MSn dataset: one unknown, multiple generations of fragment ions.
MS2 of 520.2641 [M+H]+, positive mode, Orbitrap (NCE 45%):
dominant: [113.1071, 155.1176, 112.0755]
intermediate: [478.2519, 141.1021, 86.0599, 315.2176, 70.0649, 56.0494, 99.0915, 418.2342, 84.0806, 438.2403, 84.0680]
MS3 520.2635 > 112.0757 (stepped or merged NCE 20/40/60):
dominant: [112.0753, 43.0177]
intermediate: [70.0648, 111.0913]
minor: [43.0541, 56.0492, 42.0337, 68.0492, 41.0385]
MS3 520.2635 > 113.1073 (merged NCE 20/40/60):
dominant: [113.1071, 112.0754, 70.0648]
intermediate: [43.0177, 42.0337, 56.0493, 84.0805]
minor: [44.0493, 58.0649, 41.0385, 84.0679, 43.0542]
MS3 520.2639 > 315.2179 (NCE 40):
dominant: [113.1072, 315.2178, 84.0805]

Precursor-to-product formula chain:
C25H33F3N7O2+ -(C19H23F3N6O)-> C6H10NO+
C25H33F3N7O2+ -(C19H20F3N5O2)-> C6H13N2+
C25H33F3N7O2+ -(C7H6F3N3O)-> C18H27N4O+
{"formula": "C25H32F3N7O2", "class": "Piperidines / Phenylpiperidines", "smiles": "CC(=O)N1CCN(CCOc2ccc(C3CCN(C4=Nn5c(nnc5C(F)(F)F)CC4)CC3)cc2)CC1"}
